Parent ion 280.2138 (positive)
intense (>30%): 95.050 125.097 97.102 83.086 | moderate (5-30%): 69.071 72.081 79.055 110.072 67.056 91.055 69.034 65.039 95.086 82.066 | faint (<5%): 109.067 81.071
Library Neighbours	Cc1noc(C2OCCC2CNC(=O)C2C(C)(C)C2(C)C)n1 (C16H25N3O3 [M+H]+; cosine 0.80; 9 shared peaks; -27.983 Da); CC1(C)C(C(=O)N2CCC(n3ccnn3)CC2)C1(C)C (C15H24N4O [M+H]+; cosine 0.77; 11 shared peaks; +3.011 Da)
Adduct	[M+H]+
Formula	C14H25N5O
Smiles	CC(C)N(CCc1nn[nH]n1)C(=O)C1C(C)(C)C1(C)C
Instrument	Bruker timsTOF Pro 2
Collision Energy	60 eV
Ccs	168.6
